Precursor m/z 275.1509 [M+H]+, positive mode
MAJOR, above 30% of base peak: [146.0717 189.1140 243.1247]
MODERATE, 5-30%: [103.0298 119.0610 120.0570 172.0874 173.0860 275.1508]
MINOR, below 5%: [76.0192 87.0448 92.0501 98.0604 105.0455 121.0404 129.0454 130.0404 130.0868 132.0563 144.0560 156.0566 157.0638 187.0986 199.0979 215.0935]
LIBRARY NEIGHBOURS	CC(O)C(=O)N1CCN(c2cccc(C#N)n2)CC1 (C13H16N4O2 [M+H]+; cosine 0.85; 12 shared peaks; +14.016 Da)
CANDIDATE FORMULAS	C14H18N4O2 (+2.4 ppm), C13H23ClN2O2 (-4.3 ppm), C11H22ClF3N2 (+4.6 ppm), C8H20F2N4O4 (-6.0 ppm), C9H18F4N4O (+7.1 ppm); 13 CHNOPSFCl formulas within 10 ppm
FORMULA	C14H18N4O2
PRECURSOR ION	C14H19N4O2+
FRAGMENTS	243.1247 C13H15N4O+; 189.1140 C10H13N4+; 172.0874 C10H10N3+; 146.0717 C8H8N3+; 144.0560 C8H6N3+; 120.0570 C6H6N3+; 119.0610 C7H7N2+; 103.0298 C6H3N2+
RDBE	8
GROUPS	amide, methoxy, nitrile, pyridine, piperazine
SMILES	COCCC(=O)N1CCN(c2cc(C#N)ccn2)CC1
INSTRUMENT	Bruker timsTOF Pro 2
COLLISION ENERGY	20/40/60 eV combined
CCS	169.7
